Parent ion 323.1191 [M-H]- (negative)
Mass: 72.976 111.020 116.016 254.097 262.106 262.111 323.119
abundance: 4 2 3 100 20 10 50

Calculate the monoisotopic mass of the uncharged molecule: 324.1256
Which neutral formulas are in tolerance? C14H20N4O3S (+2.4 ppm), C11H18F6N2O2 (-2.7 ppm), C17H16F4N2 (+4.4 ppm), C15H13FN8 (+5.1 ppm); 49 CHNOPSFCl formulas within 10 ppm
Deduce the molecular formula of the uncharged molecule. C14H20N4O3S
Precursor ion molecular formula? C14H19N4O3S-
What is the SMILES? CCn1ccnc1C1OCCC1NC(=O)CN1CSCC1=O
MS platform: Bruker timsTOF Pro 2
Collision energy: 20 eV
CCS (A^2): 176.5
